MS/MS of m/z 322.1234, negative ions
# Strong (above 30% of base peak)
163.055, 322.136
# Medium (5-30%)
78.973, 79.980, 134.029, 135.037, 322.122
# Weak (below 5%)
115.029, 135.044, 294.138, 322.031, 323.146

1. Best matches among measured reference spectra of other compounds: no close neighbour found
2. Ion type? [M-H]-
3. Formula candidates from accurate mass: C15H21N3O3S (+1.0 ppm), C14H26ClNO3S (-4.7 ppm), C11H21N3O8 (-6.8 ppm), C15H18FN3O4 (+7.9 ppm), C9H21ClF3N5O2 (-9.0 ppm); 42 CHNOPSFCl formulas within 10 ppm
4. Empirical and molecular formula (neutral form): C15H21N3O3S
5. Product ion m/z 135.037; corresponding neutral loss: C11H11N2O
6. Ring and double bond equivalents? 7
7. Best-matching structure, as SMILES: C=C(CNC(=O)N1CCCC(S(N)(=O)=O)C1)c1ccccc1
8. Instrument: Bruker timsTOF Pro 2
9. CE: 20/40/60 eV combined
10. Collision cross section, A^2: 189.9
